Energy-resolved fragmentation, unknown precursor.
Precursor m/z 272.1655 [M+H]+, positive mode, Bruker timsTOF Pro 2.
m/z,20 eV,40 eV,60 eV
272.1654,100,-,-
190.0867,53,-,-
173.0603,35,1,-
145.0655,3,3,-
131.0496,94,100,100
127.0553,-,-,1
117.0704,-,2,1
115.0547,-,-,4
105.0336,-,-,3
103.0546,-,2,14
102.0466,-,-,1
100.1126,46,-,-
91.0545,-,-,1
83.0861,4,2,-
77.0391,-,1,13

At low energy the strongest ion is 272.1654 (C17H22NO2+), but at high energy 131.0496 (C9H7O+) outgrows it.
{"fragments": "190.0867 C11H12NO2+; 173.0603 C11H9O2+; 131.0496 C9H7O+; 103.0546 C8H7+; 100.1126 C6H14N+; 77.0391 C6H5+", "formula": "C17H21NO2", "smiles": "O=C(CCc1cc2ccccc2o1)NC1CCCCC1"}
